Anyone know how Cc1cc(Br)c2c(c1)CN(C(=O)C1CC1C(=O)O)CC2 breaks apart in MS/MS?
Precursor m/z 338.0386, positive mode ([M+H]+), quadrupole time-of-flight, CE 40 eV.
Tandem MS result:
mass;RelativeIntensity
130.0784;100
241.1101;62
173.0840;50
129.0705;19
224.0077;17
115.0545;13
208.9964;12
196.9965;12
196.1126;11
145.0888;8
320.0278;6
144.0813;6
Collision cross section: 172.0
